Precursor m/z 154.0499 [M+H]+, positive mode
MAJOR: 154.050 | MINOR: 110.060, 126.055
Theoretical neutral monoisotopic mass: 153.0426. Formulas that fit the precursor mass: C7H7NO3 (+0.2 ppm), C5H9F2NS (+1.6 ppm). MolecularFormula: C7H7NO3. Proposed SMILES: Cn1ccc(C(=O)O)cc1=O. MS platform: Orbitrap ID-X. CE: NCE 20.
